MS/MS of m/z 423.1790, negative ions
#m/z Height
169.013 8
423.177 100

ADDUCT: [M+Cl]-
FORMULA: C19H32O8
SMILES: CC(C=CC1(O)C(C)CC(=O)CC1(C)C)OC1OC(CO)C(O)C(O)C1O
NAME: Dihydroroseoside
INSTRUMENT: Orbitrap ID-X
COLLISION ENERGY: NCE 20%
